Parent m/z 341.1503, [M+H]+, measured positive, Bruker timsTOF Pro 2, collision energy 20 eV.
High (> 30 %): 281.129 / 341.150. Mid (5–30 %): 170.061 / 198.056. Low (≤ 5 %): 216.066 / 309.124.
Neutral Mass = 340.1423
Precursor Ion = C19H21N2O4+
Fragments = 281.129 C17H17N2O2+, 198.056 C12H8NO2+, 170.061 C11H8NO+
Formula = C19H20N2O4
Rdbe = 11
Groups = ester, amide, methoxy, benzene ring, pyridine, pyrrolidine
Smiles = COC(=O)C1(C)CCCN1C(=O)c1ccc(Oc2ccccc2)cn1
